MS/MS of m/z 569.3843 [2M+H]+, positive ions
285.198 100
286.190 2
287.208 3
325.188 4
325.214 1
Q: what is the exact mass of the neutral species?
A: 284.1889
Q: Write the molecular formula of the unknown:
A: C18H24N2O
Q: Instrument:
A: Bruker timsTOF Pro 2
Q: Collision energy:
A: 20 eV
Q: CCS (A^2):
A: 243.8
